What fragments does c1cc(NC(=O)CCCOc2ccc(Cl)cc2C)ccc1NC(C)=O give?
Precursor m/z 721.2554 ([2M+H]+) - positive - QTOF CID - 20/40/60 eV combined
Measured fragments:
productMz 107.060; i 3; assignment C6H7N2+,
productMz 149.071; i 7; assignment C8H9N2O+,
productMz 151.087; i 54; assignment C8H11N2O+,
productMz 155.027; i 3; assignment C8H8ClO+,
productMz 211.052; i 8; assignment C11H12ClO2+,
productMz 219.114; i 100,
productMz 361.132; i 51; assignment C19H22ClN2O3+
